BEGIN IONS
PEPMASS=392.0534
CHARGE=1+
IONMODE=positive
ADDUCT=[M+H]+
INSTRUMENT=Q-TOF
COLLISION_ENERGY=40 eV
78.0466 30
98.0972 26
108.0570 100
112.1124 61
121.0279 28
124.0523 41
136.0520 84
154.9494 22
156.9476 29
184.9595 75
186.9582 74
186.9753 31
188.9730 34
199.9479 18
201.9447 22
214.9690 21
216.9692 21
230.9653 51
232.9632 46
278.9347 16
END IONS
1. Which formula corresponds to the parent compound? C15H22BrNO4S
2. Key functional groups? methoxy, sulfonamide, benzene ring, piperidine, aryl bromide
3. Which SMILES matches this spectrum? COc1cc(OC)c(S(=O)(=O)N2CCC(C)C(C)C2)cc1Br
